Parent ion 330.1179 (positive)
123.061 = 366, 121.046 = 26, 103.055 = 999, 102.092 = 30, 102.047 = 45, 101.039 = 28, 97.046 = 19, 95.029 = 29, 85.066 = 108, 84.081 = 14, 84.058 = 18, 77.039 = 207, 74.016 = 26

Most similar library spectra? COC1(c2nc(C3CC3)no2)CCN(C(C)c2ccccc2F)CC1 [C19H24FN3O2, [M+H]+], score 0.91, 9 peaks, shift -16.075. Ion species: [M+H]+. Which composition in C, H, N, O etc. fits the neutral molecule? C15H20FNO4S. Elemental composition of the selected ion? C15H21FNO4S+. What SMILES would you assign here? CC(c1cccc(F)c1)S(=O)(=O)CC(=O)NCC1CCCO1. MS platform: Bruker timsTOF Pro 2. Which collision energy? 60 eV. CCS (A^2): 170.9.
